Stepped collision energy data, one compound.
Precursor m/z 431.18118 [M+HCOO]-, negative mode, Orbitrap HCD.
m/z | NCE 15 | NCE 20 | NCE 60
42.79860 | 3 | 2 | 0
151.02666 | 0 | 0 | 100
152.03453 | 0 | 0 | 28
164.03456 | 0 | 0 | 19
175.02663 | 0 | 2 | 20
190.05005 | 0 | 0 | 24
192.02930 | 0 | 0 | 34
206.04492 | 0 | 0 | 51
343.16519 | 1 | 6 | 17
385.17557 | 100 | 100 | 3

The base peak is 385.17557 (C21H25N2O5-) when the collision energy is low and 151.02666 (C7H5NO3-) when it is high.
1. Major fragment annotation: 385.17557 C21H25N2O5-, 343.16519 C19H23N2O4-, 206.04492 C10H8NO4-, 192.02930 C9H6NO4-, 190.05005 C10H8NO3-, 175.02663 C9H5NO3-, 164.03456 C8H6NO3-, 152.03453 C7H6NO3-
2. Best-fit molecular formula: C21H26N2O5
3. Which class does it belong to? Benzoxazinones
4. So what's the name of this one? Olodaterol
5. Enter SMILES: C(NC(C)(C)Cc1ccc(OC)cc1)C(O)c1cc(O)cc2c1OCC(=O)N2
